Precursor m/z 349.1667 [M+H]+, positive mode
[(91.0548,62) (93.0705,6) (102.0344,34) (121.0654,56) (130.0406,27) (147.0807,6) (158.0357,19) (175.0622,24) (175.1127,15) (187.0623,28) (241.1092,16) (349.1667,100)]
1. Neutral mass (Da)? 348.1586
2. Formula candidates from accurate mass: C20H20N4O2 (+2.3 ppm), C11H27Cl2FN6O (-3.8 ppm), C14H22F2N4O4 (-4.3 ppm); 61 CHNOPSFCl formulas within 10 ppm
3. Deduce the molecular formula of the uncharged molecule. C20H20N4O2
4. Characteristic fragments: 91.0548 = benzyl/tropylium
5. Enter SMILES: COc1ccccc1C1CCCCN1C(=O)c1nnc2ccccc2n1
6. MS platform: Bruker timsTOF Pro 2
7. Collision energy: 20/40/60 eV combined
8. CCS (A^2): 178.3
